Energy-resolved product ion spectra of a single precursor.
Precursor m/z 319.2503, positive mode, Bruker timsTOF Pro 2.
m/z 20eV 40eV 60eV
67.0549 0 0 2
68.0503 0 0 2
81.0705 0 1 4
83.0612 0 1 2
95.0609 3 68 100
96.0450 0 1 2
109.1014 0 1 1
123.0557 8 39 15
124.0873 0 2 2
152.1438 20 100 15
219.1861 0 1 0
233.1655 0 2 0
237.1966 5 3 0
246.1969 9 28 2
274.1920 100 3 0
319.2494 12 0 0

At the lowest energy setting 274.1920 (C16H24N3O+) is the base peak; at the highest, 95.0609 (C5H7N2+) is.
Adduct: [M+H]+
Fragments: 274.1920 C16H24N3O+; 246.1969 C15H24N3+; 152.1438 C10H18N+; 123.0557 C6H7N2O+; 95.0609 C5H7N2+
Formula: C18H30N4O
Smiles: CN(C)C(C(=O)N1CCC(C2CCCC2)CC1)c1cncn1C
